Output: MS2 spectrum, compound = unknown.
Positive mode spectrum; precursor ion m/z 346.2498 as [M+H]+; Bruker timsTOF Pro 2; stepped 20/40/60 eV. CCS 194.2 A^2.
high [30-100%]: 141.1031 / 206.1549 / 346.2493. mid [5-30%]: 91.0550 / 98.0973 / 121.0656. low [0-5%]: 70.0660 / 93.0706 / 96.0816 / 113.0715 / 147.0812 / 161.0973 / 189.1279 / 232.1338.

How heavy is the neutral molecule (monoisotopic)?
345.2416
Annotated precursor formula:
C20H32N3O2+
What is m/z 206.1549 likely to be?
C13H20NO+
Which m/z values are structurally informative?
91.0550 = benzyl/tropylium
Formula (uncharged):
C20H31N3O2
Functional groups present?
methoxy; tertiary amine; urea; benzene ring; piperidine
Putative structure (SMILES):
COc1ccccc1CC1CCN(C(=O)NC2CCN(C)CC2)CC1
Record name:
4-[(2-methoxyphenyl)methyl]-N-(1-methylpiperidin-4-yl)piperidine-1-carboxamide
